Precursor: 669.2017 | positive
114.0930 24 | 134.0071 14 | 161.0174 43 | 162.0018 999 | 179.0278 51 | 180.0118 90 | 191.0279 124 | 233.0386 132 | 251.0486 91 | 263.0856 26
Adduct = [2M+H]+
Formula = C16H18N2O4S
Precursor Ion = C32H37N4O8S2+
Name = 3-[1-(1,3-benzothiazol-4-yl)-N-(oxan-4-yl)formamido]propanoic acid
Smiles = O=C(O)CCN(C(=O)c1cccc2scnc12)C1CCOCC1
Instrument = Bruker timsTOF Pro 2
Collision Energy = 60 eV
Ccs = 241.2
